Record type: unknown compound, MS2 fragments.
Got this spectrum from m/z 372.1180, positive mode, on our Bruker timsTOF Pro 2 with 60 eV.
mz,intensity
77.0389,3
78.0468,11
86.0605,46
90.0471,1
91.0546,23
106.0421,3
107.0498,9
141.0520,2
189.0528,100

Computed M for [M+H]+: 372.1180 - 1.0073 = 371.1107
Taking C16H16F3N3O4 from the 113 candidates at 10 ppm (+3.9 ppm error, RDBE 9).
Annotated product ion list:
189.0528 C9H8F3O+, loss of C7H9N3O3
91.0546 C7H7+, loss of C9H10F3N3O4; benzyl/tropylium
86.0605 C4H8NO+, loss of C12H9F3N2O3
Structural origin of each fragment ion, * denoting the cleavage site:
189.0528 *Cc1cccc(OCC(F)(F)F)c1
91.0546 *Cc1cccc(*)c1
86.0605 *C1COCCN1*
With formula C16H16F3N3O4, the structure that explains the spectrum is O=C(Cc1cccc(OCC(F)(F)F)c1)N1CCOCC1c1ncon1.
